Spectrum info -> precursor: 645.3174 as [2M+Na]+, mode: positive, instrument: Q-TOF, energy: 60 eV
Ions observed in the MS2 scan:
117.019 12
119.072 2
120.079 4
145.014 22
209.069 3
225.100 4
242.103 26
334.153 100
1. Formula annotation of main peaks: 334.153 C18H21N3NaO2+; 225.100 C12H14N2NaO+; 120.079 C6H11NNa+
2. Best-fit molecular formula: C18H21N3O2
3. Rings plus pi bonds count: 10
4. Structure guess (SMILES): O=C(NC1CCCCC1)c1ncccc1OCc1ccncc1
